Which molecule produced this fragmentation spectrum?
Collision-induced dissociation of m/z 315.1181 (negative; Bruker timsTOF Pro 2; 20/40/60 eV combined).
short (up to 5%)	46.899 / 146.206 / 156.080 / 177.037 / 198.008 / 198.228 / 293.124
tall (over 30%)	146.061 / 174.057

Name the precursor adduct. [M-H]-. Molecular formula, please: C17H20N2O2S. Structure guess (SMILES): CC(C)(C)c1ncsc1C(=O)NC1c2ccccc2CC1O. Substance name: 4-tert-butyl-N-(2-hydroxy-2,3-dihydro-1H-inden-1-yl)-1,3-thiazole-5-carboxamide.
